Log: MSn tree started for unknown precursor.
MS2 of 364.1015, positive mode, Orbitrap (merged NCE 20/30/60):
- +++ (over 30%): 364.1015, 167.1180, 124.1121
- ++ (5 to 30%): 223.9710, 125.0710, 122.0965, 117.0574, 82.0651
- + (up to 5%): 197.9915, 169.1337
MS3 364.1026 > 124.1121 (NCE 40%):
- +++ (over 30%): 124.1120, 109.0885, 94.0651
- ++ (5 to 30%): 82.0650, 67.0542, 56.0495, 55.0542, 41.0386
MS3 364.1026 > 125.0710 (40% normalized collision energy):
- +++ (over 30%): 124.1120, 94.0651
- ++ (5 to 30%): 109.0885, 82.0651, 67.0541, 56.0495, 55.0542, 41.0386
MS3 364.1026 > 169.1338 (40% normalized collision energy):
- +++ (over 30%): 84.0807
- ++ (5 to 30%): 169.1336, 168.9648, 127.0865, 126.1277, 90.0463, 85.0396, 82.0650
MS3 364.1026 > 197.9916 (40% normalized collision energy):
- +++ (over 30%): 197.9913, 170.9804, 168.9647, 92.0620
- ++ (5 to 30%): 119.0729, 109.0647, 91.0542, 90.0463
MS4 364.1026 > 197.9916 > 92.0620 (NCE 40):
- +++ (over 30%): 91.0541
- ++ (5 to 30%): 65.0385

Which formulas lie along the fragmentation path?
C17H23BrN3O+ -(C9H9BrN2O)-> C8H14N+
C17H23BrN3O+ -(C11H14BrN)-> C6H9N2O+
C17H23BrN3O+ -(C8H6BrN)-> C9H17N2O+
C17H23BrN3O+ -(C9H14N2O)-> C8H9BrN+ -(CHBrN)-> C7H8+
Precursor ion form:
[M+H]+
What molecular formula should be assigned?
C17H22BrN3O
Annotated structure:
CC1CN(C2CC2)CC1NC(=O)N1Cc2ccc(Br)cc2C1
